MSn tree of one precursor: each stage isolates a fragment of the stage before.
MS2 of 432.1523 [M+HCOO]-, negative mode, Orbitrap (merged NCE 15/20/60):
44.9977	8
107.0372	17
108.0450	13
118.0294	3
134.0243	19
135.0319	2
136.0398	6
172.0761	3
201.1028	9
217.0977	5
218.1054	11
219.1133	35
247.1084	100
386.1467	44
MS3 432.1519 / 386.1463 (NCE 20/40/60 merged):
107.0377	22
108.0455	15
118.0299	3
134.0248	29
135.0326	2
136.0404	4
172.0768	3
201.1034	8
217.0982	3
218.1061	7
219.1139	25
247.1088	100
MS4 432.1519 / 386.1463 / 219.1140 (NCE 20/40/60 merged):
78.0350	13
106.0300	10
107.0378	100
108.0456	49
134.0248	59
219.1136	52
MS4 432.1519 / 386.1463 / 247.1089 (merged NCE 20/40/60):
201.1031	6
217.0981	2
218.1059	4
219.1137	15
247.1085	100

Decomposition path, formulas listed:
C19H22N5O7-, minus CH2O2 gives C18H20N5O5-, minus C6H5N3O3 gives C12H15N2O2-
C19H22N5O7-, minus CH2O2 gives C18H20N5O5-, minus C5H5N3O2 gives C13H15N2O3-
1. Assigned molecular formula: C18H21N5O5
2. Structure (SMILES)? c1c(NC(=O)C2CCN(C(=O)NCc3nc(C)no3)CC2)ccc2c1OCO2
